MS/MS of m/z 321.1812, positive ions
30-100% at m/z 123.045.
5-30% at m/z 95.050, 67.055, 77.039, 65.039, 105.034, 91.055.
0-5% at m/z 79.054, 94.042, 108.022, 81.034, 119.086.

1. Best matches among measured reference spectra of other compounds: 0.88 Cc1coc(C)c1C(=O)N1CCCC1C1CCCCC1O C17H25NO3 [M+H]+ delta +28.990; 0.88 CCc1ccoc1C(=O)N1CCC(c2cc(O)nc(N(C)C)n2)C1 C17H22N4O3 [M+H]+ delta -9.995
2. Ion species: [M+H]+
3. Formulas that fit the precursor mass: C17H30ClFS (-0.5 ppm), C17H24N2O4 (+1.0 ppm), C12H25ClN6O2 (+3.7 ppm), C20H23F3 (-3.9 ppm), C8H23F3N8S (+6.5 ppm); 26 CHNOPSFCl formulas within 10 ppm
4. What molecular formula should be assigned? C17H24N2O4
5. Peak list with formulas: 123.045 C7H7O2+; 95.050 C6H7O+; 77.039 C6H5+; 67.055 C5H7+; 65.039 C5H5+
6. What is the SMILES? C(=O)(c1occc1CC)N1CCC(C2CCC(C(N)=O)O2)CC1
7. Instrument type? Bruker timsTOF Pro 2
8. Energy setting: 60 eV
9. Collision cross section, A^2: 168.9
